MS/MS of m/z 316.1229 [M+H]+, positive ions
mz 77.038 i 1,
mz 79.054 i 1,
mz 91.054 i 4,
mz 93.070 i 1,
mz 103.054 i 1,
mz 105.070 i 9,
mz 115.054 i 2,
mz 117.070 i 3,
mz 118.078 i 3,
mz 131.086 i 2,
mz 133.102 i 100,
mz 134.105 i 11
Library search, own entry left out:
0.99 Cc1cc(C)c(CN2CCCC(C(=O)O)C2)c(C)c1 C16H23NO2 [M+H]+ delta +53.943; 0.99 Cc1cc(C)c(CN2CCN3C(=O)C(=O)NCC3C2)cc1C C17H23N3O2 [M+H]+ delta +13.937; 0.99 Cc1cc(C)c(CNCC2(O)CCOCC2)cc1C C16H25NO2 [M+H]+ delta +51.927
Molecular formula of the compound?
C15H17N5OS
State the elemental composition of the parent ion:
C15H18N5OS+
IHD?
10
What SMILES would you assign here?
Cc1cc(C)c(CSc2nnc(Cn3cncn3)o2)c(C)c1
MS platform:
Bruker timsTOF Pro 2
Which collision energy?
stepped 20/40/60 eV
CCS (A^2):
180.3
